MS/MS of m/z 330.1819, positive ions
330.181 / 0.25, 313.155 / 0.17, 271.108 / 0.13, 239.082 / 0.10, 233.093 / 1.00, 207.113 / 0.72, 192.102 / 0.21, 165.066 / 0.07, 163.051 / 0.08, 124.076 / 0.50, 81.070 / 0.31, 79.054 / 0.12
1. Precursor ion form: [M+H]+
2. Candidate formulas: C13H26F3N3OS (-0.7 ppm), C12H29Cl2N5O (-0.9 ppm), C18H23N3O3 (+2.1 ppm), C12H25F2N3O5 (-4.9 ppm); 35 CHNOPSFCl formulas within 10 ppm
3. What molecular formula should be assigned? C18H23N3O3
4. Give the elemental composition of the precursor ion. C18H24N3O3+
5. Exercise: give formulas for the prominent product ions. 313.155 C18H21N2O3+; 271.108 C15H15N2O3+; 239.082 C14H11N2O2+; 233.093 C12H13N2O3+; 207.113 C11H15N2O2+; 163.051 C8H7N2O2+; 81.070 C6H9+; 79.054 C6H7+
6. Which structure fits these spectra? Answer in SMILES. CCCOc1ccc(-c2noc(C3CC(N)C4CC34)n2)cc1OC
7. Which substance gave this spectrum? rac-(1R,2R,4S,5S)-4-[3-(3-methoxy-4-propoxyphenyl)-1,2,4-oxadiazol-5-yl]bicyclo[3.1.0]hexan-2-amine
8. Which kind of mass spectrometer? Bruker timsTOF Pro 2
9. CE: 20 eV
10. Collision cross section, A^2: 191.6
